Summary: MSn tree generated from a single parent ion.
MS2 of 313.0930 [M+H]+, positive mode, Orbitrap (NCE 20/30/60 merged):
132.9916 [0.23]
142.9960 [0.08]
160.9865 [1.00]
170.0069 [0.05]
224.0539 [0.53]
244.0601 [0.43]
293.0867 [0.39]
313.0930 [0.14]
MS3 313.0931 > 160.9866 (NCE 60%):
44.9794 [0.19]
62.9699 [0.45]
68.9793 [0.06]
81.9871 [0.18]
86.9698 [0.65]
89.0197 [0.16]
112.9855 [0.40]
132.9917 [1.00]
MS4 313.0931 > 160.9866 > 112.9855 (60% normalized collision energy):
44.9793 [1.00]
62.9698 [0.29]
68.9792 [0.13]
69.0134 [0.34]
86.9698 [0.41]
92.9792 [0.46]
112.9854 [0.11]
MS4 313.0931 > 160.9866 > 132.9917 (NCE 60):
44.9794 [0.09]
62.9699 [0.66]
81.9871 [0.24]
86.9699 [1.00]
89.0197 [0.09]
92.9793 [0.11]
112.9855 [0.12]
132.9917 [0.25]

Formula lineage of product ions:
C13H15F2N4OS+ -(C7H12N4)-> C6H3F2OS+ -(CHFO)-> C5H2FS+
C13H15F2N4OS+ -(C7H12N4)-> C6H3F2OS+ -(CO)-> C5H3F2S+
Which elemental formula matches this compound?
C13H14F2N4OS
Proposed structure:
O=C(c1ccsc1C(F)F)N1CCCC(n2cncn2)C1
